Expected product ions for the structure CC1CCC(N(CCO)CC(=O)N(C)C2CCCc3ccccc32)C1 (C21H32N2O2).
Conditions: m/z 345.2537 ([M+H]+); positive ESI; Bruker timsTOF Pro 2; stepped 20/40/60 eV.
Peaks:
131.086 100
345.254 69
215.176 48
156.139 34
91.054 30
74.060 26
133.098 19
116.062 7
129.070 6
